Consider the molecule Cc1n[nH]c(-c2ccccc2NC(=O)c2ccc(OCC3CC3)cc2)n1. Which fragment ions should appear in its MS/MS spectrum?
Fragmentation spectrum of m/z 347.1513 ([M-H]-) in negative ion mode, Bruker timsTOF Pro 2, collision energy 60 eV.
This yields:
90.035 / 4 (C6H4N-)
144.045 / 4 (C9H6NO-)
145.065 / 14 (C10H9O-)
157.051 / 6 (C8H5N4-)
171.067 / 14 (C9H7N4-)
172.075 / 100 (C11H10NO-)
232.065 / 7
233.060 / 6 (C16H9O2-)
246.079 / 4
247.088 / 4
248.060 / 7
248.085 / 4 (C15H10N3O-)
CCS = 194.3
